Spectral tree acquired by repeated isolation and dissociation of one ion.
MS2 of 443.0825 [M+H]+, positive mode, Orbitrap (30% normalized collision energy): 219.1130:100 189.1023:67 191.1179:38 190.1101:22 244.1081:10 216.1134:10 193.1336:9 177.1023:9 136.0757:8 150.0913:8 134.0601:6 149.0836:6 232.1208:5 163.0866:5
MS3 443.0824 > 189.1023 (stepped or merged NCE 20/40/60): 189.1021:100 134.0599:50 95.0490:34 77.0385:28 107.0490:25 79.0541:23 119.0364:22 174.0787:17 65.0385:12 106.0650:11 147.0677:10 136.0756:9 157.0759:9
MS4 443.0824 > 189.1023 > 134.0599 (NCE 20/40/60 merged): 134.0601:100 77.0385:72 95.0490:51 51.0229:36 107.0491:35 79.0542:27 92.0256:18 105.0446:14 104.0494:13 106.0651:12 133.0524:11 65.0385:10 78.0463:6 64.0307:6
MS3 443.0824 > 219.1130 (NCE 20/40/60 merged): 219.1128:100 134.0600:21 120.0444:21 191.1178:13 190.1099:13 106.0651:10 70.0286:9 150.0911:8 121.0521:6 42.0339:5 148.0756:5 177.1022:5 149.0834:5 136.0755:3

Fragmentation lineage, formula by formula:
C19H20BrN6O2+ -(C8H7BrN4O)-> C11H13N2O+ -(C3H5N)-> C8H8NO+
C19H20BrN6O2+ -(C7H5BrN4)-> C12H15N2O2+
FORMULA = C19H19BrN6O2
SMILES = COc1ccccc1N1CCN(C(=O)c2nnn(-c3ccc(Br)cc3)n2)CC1
